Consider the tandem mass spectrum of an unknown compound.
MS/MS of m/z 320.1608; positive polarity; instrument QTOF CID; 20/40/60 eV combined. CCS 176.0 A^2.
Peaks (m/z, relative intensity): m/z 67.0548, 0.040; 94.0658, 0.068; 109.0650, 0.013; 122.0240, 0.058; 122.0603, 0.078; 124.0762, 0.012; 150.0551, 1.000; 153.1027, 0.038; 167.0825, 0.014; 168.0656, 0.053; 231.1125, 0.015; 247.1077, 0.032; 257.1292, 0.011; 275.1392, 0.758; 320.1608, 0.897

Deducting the [M+H]+ adduct from the precursor gives 320.1608 - 1.0073 = 319.1535 Da.
Formula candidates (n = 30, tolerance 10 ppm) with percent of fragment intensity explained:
C16H21N3O4 +1.0 ppm, 94%
C9H21N9O2S -1.2 ppm, 55%
C10H22N7O3P +4.2 ppm, 62%
C9H18FN9O3 +5.8 ppm, 59%
C12H17N9O2 +9.4 ppm, 54%
Record: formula C16H21N3O4; mass accuracy +1.0 ppm; RDBE 8; chosen by fragment support.
With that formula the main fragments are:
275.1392 C15H19N2O3+, loss of formamide (or NH3 + CO) (CH3NO)
168.0656 C8H10NO3+, loss of C8H12N2O
150.0551 C8H8NO2+, loss of C8H14N2O2
122.0603 C7H8NO+, loss of C9H14N2O3
122.0240 C6H4NO2+, loss of C10H18N2O2
94.0658 C6H8N+, loss of C10H14N2O4
67.0548 C5H7+, loss of C11H15N3O4
Give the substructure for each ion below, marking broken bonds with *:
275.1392 *C12CCOCC1CN(C(=O)c1coc(C3CCC3)n1)C2
150.0551 *C(=O)c1coc(C2CCC2)n1
122.0603 *c1coc(C2CCC2)n1
With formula C16H21N3O4, the structure that explains the spectrum is NC(=O)C12CCOCC1CN(C(=O)c1coc(C3CCC3)n1)C2.
